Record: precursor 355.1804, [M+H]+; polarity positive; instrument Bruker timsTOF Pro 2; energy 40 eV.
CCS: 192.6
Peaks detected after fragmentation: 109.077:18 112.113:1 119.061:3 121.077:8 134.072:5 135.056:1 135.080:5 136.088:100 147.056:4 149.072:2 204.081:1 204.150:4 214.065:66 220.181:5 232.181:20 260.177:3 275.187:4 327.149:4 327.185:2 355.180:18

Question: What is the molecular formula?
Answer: C16H26N4O3S
Question: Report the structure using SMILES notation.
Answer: Cn1ncc2c1CCN(S(C)(=O)=O)C2C(=O)NCCCC1CCC1
